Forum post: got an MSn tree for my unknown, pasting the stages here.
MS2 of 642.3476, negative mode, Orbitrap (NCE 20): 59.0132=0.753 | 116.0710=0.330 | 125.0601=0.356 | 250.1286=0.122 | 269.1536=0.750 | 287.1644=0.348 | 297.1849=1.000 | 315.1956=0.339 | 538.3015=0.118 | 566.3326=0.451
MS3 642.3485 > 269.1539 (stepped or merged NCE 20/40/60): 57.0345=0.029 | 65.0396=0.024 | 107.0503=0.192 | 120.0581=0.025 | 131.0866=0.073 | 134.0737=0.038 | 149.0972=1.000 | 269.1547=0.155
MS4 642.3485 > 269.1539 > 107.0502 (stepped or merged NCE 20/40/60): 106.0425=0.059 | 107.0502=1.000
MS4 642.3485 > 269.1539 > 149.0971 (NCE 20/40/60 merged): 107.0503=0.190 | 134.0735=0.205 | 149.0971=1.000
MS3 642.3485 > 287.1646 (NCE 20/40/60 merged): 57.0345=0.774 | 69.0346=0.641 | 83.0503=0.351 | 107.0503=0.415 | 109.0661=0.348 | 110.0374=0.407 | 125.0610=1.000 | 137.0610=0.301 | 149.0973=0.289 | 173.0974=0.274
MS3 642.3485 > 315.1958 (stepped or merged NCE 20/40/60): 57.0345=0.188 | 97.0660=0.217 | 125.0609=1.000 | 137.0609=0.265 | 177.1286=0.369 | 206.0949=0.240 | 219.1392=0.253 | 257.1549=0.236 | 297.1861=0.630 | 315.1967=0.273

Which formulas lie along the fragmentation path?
C32H52NO12- -(C12H25NO9)-> C20H27O3-
{"adduct": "[M+HCOO]-", "formula": "C31H51NO10", "smiles": "CCC1OC(=O)CC(O)C(C)C(OC2OC(C)C(O)C(N(C)C)C2O)C(CC=O)CC(C)C(=O)C=CC(C)=CC1CO", "name": "Mycaminosyltylonolide"}
